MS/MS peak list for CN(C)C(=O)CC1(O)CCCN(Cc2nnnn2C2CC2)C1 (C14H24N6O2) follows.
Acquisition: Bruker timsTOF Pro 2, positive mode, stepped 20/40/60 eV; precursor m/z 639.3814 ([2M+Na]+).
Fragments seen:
low [below 5%]: m/z 199.1448 [C10H19N2O2+], 244.1174 [C10H15N5NaO+], 248.1375
mid [5-30%]: m/z 221.1268 [C10H18N2NaO2+]
high [above 30% of base peak]: m/z 331.1862 [C14H24N6NaO2+]
Ion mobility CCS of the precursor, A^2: 247.8
